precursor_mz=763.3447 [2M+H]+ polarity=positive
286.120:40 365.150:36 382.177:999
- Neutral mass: 381.1689
- Which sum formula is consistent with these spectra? C21H23N3O4
- Can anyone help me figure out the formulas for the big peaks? 382.177 C21H24N3O4+; 286.120 C15H16N3O3+
- SMILES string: CCc1ccc(C2COCCN2C(=O)Cn2cc(C(N)=O)c3ccccc32)o1
- Instrument: Bruker timsTOF Pro 2
- Collision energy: 20 eV
- Collision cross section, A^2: 269.8
